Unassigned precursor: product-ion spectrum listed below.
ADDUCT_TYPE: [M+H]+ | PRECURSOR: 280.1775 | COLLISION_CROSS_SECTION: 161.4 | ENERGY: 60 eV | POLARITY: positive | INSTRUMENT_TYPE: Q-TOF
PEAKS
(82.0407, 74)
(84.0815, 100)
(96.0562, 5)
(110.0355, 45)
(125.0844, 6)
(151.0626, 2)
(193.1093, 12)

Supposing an [M+H]+ ion, M works out to 280.1775 - 1.0073 = 279.1702 Da.
For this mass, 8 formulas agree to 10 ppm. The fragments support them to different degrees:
C10H22FN5O3 -1.6 ppm, 100%
C13H21N5O2 +2.5 ppm, 100%
C8H22ClN9 +5.6 ppm, 65%
Rather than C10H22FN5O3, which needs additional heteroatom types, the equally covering C13H21N5O2 is selected (+2.5 ppm, RDBE 6).
Explained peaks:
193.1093 C9H13N4O+, loss of morpholine (C4H9NO)
110.0355 C4H4N3O+, loss of C9H18N2O
84.0815 C5H10N+, loss of C8H12N4O2
82.0407 C3H4N3+, loss of C10H18N2O2
Fragmentation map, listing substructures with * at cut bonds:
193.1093 *CC1CCCN1C(=O)Cc1nc[nH]n1
110.0355 *C(=O)Cc1nc[nH]n1
84.0815 *CC1CCCN1*
82.0407 *Cc1nc[nH]n1
Best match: N1(C(=O)Cc2nc[nH]n2)CCCC1CN1CCOCC1 [C13H21N5O2]
